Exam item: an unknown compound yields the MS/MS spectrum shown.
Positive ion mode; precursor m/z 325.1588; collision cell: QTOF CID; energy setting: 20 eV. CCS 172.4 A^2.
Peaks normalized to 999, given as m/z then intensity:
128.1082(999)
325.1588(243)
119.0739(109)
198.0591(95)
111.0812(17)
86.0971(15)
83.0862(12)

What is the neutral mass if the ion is [M+H]+? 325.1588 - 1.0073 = 324.1515 Da.
formula_candidates=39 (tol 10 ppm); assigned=C16H24N2O3S; error=+2.3 ppm; rdbe=6
Fragment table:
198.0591 C9H12NO2S+, loss of C7H13NO
128.1082 C7H14NO+, loss of C9H11NO2S
119.0739 C8H9N+, loss of C8H16NO3S
Confirmed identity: 3-cyclopropyl-N-[1-(2-methanesulfonamidophenyl)ethyl]butanamide, C16H24N2O3S, CC(NC(=O)CC(C)C1CC1)c1ccccc1NS(C)(=O)=O
